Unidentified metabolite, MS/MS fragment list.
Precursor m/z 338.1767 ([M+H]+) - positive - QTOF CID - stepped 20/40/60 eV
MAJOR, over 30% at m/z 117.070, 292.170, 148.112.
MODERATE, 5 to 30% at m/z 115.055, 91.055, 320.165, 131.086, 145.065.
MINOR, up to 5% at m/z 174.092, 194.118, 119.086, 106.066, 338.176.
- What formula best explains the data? C21H23NO3
- Write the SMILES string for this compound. CCC(CNC(=O)C1Cc2ccccc2C1)(C(=O)O)c1ccccc1
